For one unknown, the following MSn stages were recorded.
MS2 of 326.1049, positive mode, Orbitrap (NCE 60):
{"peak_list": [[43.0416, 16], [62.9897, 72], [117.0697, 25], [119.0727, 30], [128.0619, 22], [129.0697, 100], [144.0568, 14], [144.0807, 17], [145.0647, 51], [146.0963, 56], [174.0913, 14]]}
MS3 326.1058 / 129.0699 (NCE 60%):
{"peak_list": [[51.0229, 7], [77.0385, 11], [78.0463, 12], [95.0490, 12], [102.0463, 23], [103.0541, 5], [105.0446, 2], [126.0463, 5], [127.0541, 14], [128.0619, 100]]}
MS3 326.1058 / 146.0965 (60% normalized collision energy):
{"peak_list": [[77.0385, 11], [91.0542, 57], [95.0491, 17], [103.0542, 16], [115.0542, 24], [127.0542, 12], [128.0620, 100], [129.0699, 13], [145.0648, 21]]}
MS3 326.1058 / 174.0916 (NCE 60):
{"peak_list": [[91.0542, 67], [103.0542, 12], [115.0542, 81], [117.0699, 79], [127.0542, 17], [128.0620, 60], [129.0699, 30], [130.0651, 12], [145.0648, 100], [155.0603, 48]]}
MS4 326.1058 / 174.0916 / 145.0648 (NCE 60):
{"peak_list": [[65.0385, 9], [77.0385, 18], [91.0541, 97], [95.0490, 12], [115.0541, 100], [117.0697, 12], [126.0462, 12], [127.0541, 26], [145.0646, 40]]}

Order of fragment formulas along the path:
C15H20NO5S+, minus C5H11NO5S gives C10H9+
C15H20NO5S+, minus C5H8O5S gives C10H12N+
C15H20NO5S+, minus C4H8O4S gives C11H12NO+, minus CH3N gives C10H9O+
Which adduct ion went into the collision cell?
[M+H]+
MolecularFormula:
C15H19NO5S
Annotation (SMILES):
CC(C(=O)N1CC(C(=O)O)C(c2ccccc2)C1)S(C)(=O)=O
